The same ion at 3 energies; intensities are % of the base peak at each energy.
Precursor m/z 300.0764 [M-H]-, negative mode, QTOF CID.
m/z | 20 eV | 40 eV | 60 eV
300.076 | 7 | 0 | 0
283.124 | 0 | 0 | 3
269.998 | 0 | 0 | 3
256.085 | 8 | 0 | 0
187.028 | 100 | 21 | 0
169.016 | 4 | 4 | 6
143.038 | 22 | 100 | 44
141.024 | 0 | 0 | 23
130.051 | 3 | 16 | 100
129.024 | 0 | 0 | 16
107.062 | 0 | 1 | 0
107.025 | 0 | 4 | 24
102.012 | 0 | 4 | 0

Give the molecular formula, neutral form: C12H16ClN3O4
2D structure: c1(C)nn(CC(=O)N2CCOCC2C(=O)O)c(C)c1Cl
